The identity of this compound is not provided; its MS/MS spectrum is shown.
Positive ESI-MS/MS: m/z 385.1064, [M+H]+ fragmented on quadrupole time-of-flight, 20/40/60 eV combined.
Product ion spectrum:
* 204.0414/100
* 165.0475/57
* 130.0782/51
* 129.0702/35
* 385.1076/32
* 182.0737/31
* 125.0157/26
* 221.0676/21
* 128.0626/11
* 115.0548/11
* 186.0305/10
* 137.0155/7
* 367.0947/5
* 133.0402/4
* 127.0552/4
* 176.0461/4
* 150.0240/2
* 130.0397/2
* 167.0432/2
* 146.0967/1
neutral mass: 384.0989
precursor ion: C19H18ClN4O3+
fragments: 221.0676 C9H9N4O3+, 182.0737 C10H13ClN+, 165.0475 C10H10Cl+, 130.0782 C10H10+, 129.0702 C10H9+, 128.0626 C10H8+, 125.0157 C7H6Cl+, 115.0548 C9H7+
diagnostic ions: 125.0157 = chlorobenzyl
formula: C19H17ClN4O3
rdbe: 13
groups: amide; phenol; benzene ring; pyridine; pyrimidine; aryl chloride
smiles: Cc1cc(C(=O)NCC2(c3ccccc3Cl)CC2)nc2nc(O)[nH]c(=O)c12
